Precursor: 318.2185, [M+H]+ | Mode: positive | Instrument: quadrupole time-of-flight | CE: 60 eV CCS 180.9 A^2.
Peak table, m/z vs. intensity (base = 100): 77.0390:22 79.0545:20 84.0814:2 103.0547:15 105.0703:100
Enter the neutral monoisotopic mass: 317.2103. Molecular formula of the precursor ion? C18H28N3O2+. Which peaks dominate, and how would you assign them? 105.0703 C8H9+; 79.0545 C6H7+; 77.0390 C6H5+. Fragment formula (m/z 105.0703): C8H9+. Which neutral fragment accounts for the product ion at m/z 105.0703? C10H19N3O2. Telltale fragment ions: 84.0814 = tetrahydropyridinium (piperidine type), 77.0390 = phenyl. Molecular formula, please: C18H27N3O2. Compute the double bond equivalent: 7. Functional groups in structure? alcohol; tertiary amine; urea; benzene ring; piperidine; pyrrolidine. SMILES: Cc1ccc(CN2CCC(NC(=O)N3CCC(O)CC3)C2)cc1.
